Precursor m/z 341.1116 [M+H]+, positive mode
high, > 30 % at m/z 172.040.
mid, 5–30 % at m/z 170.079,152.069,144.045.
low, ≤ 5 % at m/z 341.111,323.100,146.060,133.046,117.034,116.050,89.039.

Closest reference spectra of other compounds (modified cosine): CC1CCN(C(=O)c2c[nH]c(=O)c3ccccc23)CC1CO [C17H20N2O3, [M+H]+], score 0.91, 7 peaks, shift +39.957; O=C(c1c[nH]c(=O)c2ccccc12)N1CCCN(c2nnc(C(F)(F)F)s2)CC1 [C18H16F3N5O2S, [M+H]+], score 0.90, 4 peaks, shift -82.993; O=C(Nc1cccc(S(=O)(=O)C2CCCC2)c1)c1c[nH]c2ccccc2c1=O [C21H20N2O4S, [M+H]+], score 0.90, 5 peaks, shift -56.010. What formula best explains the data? C16H15F3N2O3. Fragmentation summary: 172.040 C10H6NO2+, 170.079 C6H11F3NO+, 152.069 C6H9F3N+, 144.045 C9H6NO+, 89.039 C4H6FO+. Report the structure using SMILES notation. C1(C(F)(F)F)CCN(C(=O)c2c[nH]c(=O)c3ccccc23)C1CO. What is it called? 4-[2-(hydroxymethyl)-3-(trifluoromethyl)pyrrolidine-1-carbonyl]-1,2-dihydroisoquinolin-1-one. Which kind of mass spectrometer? Bruker timsTOF Pro 2. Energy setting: 40 eV. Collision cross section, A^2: 172.9.
